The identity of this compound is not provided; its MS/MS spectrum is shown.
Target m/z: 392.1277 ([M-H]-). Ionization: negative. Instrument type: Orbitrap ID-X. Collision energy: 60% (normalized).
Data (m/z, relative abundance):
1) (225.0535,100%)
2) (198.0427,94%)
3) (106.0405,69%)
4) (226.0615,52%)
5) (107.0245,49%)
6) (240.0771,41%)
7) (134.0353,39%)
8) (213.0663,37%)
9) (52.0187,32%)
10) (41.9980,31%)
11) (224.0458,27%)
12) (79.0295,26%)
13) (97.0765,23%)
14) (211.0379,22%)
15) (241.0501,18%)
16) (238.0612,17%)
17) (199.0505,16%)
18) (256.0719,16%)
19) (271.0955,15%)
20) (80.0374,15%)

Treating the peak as [M-H]- leaves a neutral of 392.1277 + 1.0073 = 393.1350 Da.
Formula: C18H23N3O5S, -2.2 ppm, RDBE 9 (one of 65 candidates at 5 ppm).
Annotated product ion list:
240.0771 C13H10N3O2-, loss of C5H12O3S
238.0612 C13H8N3O2-, loss of C5H14O3S
226.0615 C12H8N3O2-, loss of C6H14O3S
224.0458 C12H6N3O2-, loss of C6H16O3S
41.9980 CNO-, loss of C17H22N2O4S; cyanate
Candidate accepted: COc1cccc(C(=O)Nc2c3c(nn2C(C)(C)C)CS(=O)(=O)C3)c1OC, C18H23N3O5S.
